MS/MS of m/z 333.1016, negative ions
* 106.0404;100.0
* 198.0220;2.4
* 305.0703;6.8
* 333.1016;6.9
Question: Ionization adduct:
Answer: [M-H]-
Question: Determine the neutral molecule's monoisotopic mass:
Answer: 334.1100
Question: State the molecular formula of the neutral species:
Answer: C15H18N4O3S
Question: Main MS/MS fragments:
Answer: 305.0703 C13H13N4O3S-, 106.0404 C5H4N3-
Question: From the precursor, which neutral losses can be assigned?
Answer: C2H4 (ethylene) to 305.0703
Question: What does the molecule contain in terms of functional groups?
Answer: sulfonamide, benzene ring, imidazole, pyrazole
Question: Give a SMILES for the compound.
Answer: CCOc1ccccc1S(=O)(=O)NCCn1ccn2nccc12
Question: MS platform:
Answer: Orbitrap ID-X
Question: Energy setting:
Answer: NCE 30
